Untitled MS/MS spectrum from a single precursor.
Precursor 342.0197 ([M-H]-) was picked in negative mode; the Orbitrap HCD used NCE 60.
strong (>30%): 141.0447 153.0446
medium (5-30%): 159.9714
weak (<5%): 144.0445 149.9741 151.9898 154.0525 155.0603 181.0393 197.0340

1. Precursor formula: C17H10Cl2N3O-
2. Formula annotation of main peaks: 159.9714 C6H4Cl2N-, 155.0603 C10H7N2-, 154.0525 C10H6N2-, 153.0446 C10H5N2-, 141.0447 C9H5N2-
3. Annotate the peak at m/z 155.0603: C10H7N2-
4. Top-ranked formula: C17H11Cl2N3O
5. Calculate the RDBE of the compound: 13
6. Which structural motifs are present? amide; nitrile; benzene ring; indole; aryl chloride
7. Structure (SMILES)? N#Cc1cn(CC(=O)Nc2cccc(Cl)c2Cl)c2ccccc12
